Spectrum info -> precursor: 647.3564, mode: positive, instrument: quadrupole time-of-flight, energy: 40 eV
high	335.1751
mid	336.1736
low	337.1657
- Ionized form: [2M+Na]+
- Suggest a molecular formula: C19H24N2O2
